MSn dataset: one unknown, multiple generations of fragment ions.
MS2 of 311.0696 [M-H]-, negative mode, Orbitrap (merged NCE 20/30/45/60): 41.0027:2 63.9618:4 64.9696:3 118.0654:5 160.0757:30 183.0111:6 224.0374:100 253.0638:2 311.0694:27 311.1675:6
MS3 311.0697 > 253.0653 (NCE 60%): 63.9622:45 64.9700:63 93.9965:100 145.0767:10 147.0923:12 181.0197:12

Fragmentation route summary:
C13H15N2O5S- -(C2H2O2)-> C11H13N2O3S-
Deduce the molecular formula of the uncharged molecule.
C13H16N2O5S
SMILES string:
CC(=O)N1CCc2ccc(S(=O)(=O)N(C)CC(=O)O)cc21
